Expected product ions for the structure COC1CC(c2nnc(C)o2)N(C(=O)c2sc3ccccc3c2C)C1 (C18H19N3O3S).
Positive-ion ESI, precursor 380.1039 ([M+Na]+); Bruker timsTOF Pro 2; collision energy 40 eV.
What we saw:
strong (>30%): 147.0262 175.0224 175.0278
medium (5-30%): 72.0801 203.1185 237.0343 274.1152 351.9852
weak (<5%): 224.1366
Ion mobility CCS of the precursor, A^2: 194.1
